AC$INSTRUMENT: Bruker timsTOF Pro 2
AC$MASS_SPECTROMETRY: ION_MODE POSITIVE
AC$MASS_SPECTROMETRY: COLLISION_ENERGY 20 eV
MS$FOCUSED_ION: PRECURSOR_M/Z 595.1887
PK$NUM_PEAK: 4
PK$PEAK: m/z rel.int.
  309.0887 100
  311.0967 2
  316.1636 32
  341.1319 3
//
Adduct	[2M+Na]+
Formula	C12H18N2O4S
Precursor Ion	C24H36N4NaO8S2+
